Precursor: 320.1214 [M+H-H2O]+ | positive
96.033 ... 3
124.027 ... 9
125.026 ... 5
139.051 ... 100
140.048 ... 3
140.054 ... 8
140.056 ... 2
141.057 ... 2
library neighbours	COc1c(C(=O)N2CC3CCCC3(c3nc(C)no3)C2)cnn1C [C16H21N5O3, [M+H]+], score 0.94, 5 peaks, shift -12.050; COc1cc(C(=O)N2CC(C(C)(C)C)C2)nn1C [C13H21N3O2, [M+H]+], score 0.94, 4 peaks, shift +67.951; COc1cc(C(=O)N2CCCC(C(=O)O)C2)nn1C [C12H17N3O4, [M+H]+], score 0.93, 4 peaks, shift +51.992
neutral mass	337.1238
candidate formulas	C16H17F2N3O3 (+2.6 ppm), C15H22ClF2NO3 (-2.8 ppm), C12H21F5NO2P (+5.0 ppm), C9H20FN9S2 (-6.0 ppm), C15H25ClFNO2S (-9.4 ppm); 59 CHNOPSFCl formulas within 10 ppm
formula	C16H17F2N3O3
fragments	139.051 C6H7N2O2+, 124.027 C5H4N2O2+
smiles	COc1cc(C(=O)N2CC(O)CC2c2ccc(F)c(F)c2)nn1C
instrument	Bruker timsTOF Pro 2
collision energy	40 eV
ccs	166.1
